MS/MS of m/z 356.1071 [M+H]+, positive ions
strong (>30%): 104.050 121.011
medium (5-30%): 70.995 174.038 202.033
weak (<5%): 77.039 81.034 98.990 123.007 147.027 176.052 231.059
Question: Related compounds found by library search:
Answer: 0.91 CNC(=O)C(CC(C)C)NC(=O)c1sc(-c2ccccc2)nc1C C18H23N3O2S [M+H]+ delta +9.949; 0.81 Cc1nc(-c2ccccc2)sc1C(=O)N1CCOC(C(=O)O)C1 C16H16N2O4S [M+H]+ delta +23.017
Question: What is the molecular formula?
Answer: C18H17N3O3S
Question: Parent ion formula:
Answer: C18H18N3O3S+
Question: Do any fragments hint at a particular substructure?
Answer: 77.039 = phenyl
Question: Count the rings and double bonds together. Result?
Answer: 12
Question: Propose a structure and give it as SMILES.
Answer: Cc1nc(-c2ccccc2)sc1C(=O)NCC(=O)NCc1ccco1
Question: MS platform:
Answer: Bruker timsTOF Pro 2
Question: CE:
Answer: 60 eV
Question: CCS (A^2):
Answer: 194.8
